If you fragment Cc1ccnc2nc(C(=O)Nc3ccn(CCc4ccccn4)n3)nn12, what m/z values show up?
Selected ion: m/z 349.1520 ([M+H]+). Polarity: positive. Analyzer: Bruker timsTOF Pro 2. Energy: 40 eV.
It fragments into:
Strong (30-100%):
106.0660 [C7H8N+]
Medium (5-30%):
78.0351 [C5H4N+] / 135.0673 [C6H7N4+] / 226.0846 [C10H8N7+]
Weak (0-5%):
161.0465 [C7H5N4O+] / 244.0946 [C10H10N7O+]
